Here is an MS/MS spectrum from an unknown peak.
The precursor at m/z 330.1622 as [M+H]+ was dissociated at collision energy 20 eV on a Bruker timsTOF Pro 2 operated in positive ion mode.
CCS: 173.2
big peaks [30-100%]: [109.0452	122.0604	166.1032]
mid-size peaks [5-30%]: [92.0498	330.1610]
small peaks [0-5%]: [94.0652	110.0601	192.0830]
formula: C18H20FN3O2
smiles: COc1ncccc1CNC(=O)N(Cc1ccccc1F)C1CC1
name: 1-cyclopropyl-1-[(2-fluorophenyl)methyl]-3-[(2-methoxypyridin-3-yl)methyl]urea
